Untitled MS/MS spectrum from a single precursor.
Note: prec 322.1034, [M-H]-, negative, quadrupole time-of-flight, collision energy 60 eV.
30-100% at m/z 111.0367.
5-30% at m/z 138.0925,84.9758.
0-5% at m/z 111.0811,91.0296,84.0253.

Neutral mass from [M-H]-: 322.1034 + 1.0073 = 323.1107 Da.
How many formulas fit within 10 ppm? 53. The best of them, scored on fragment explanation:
C15H18FN3O2S +0.9 ppm, 100%
C12H19F2N3O3S -2.6 ppm, 100%
C10H19ClFN7S +3.6 ppm, 100%
While C15H18FN3O2S and C12H19F2N3O3S explain an equal share of the peaks, the assignment goes to C15H18FN3O2S (+0.9 ppm, RDBE 8).
Diagnostic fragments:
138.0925 C8H12NO-, loss of C7H5FN2OS
111.0811 C7H11O-, loss of C8H6FN3OS
111.0367 C5H4FN2-, loss of C10H13NO2S
91.0296 C5H3N2-, loss of C10H14FNO2S
84.9758 C3HOS-, loss of C12H16FN3O
Pieces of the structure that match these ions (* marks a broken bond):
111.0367 *Nc1ccc(F)cn1
91.0296 *Nc1ccc(*)cn1
Compound: 3-cyclopentanecarbonyl-N-(5-fluoropyridin-2-yl)-1,3-thiazolidine-4-carboxamide. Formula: C15H18FN3O2S. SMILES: O=C(Nc1ccc(F)cn1)C1CSCN1C(=O)C1CCCC1.
